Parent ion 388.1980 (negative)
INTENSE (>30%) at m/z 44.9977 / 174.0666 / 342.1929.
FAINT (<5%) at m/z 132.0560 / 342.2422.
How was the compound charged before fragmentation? [M+HCOO]-
Which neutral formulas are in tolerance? C17H29NO6 (+0.9 ppm), C14H30FNO7 (-2.4 ppm), C18H25N5O2 (-3.0 ppm), C12H30ClN5O4 (+3.4 ppm), C10H27ClFN9O (-3.8 ppm); 16 CHNOPSFCl formulas within 5 ppm
Elemental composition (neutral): C18H25N5O2
Structure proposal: Cc1nc(-c2cccc(NC(=O)NCCC3CCN(C)CC3)c2)no1
Which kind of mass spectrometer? Orbitrap ID-X
CE: 20% (normalized)
